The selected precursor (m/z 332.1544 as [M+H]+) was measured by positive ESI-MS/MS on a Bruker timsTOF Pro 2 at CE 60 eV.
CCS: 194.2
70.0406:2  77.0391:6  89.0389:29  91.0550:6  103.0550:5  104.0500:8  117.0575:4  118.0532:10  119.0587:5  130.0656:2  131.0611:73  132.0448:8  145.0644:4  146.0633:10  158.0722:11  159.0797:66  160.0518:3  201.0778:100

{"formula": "C16H21N5OS", "diagnostic_ions": "91.0550 = benzyl/tropylium; 77.0391 = phenyl", "groups": "urea, thioether, benzene ring", "name": "2-ethyl-N-{[4-(1H-1,2,4-triazol-1-yl)phenyl]methyl}thiomorpholine-4-carboxamide", "smiles": "CCC1CN(C(=O)NCc2ccc(-n3cncn3)cc2)CCS1"}
